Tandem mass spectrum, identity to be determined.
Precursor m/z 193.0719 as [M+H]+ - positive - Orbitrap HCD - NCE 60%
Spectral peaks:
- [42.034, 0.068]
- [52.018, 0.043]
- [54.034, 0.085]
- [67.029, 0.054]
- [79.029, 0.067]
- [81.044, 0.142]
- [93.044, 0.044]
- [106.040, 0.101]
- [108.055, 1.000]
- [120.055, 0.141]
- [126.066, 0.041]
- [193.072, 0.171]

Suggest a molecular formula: C8H8N4O2. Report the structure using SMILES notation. Cn1ccc(-n2cnc(C(=O)O)c2)n1.
